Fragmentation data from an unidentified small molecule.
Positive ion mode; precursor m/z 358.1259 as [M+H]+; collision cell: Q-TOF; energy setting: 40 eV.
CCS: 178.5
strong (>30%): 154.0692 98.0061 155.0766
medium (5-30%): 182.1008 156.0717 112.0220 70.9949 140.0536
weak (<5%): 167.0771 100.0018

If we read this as [M+H]+, the neutral should be 358.1259 - 1.0073 = 357.1186 Da.
Mass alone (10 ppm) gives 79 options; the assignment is C15H23N3O3S2, error +1.5 ppm, RDBE 6.
Main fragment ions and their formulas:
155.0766 C8H13NS+, loss of C7H11N2O3S
154.0692 C8H12NS+, loss of C7H12N2O3S
140.0536 C7H10NS+, loss of C8H14N2O3S
98.0061 C4H4NS+, loss of C11H20N2O3S
Bond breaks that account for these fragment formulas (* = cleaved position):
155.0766 *Cc1csc(C(C)(C)C)n1
154.0692 *Cc1csc(C(C)(C)C)n1
140.0536 *c1csc(C(C)(C)C)n1
98.0061 *Cc1csc(*)n1
Spectrum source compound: CC(C)c1noc(C(C)S(=O)(=O)Cc2csc(C(C)(C)C)n2)n1, C15H23N3O3S2.
